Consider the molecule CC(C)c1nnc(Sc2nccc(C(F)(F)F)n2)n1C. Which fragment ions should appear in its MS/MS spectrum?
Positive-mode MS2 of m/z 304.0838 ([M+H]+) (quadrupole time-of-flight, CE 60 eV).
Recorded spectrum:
strong (>30%): 111.002 [C4H3N2S+] 129.034 142.022 142.044 [C5H8N3S+] 147.017 [C5H2F3N2+] 179.997 [C5H3F3N2S+] 215.055 229.070 288.053 [C10H9F3N5S+]
medium (5-30%): 82.041 [C3H4N3+] 94.041 97.020 117.027 119.035 144.037 156.060 [C6H10N3S+] 169.033 176.044 189.039 203.054
Collision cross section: 159.2
